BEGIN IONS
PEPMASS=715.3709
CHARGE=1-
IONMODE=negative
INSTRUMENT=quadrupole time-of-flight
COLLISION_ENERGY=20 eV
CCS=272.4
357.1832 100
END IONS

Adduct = [2M-H]-
Neutral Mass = 358.1893
Formula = C20H26N2O4
Rdbe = 9
